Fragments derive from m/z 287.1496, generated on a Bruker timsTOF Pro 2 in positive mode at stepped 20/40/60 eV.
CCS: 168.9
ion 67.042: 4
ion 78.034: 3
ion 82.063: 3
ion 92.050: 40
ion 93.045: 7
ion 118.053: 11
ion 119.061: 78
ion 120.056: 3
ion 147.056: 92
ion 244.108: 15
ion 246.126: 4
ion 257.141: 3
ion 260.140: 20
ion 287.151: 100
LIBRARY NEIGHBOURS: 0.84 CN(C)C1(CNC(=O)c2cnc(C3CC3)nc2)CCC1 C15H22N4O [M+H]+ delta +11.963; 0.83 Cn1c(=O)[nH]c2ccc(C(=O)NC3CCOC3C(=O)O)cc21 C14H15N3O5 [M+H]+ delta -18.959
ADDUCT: [M+H-CH3OH]+
FORMULA: C16H22N4O3
FRAGMENTS: 147.056 C8H7N2O+; 119.061 C7H7N2+; 92.050 C6H6N+
SMILES: CNC(=O)C1(COC)CCCN1C(=O)c1cnc(C2CC2)nc1
